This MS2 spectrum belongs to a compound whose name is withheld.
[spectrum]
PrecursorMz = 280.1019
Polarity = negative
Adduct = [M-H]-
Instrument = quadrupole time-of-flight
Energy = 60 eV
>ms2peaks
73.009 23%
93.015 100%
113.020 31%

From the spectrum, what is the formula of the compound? C12H13F2N5O. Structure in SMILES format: Cn1ncnc1CNC(=O)NCc1cc(F)cc(F)c1.
